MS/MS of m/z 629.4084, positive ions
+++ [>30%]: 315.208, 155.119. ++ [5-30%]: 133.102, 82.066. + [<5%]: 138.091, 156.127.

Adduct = [2M+H]+
Formula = C19H26N2O2
Rdbe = 8
Smiles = Cc1ccccc1C(C)(C)C(=O)NC1CCC(=O)NC12CCC2
Instrument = Bruker timsTOF Pro 2
Collision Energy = 40 eV
Ccs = 251.2
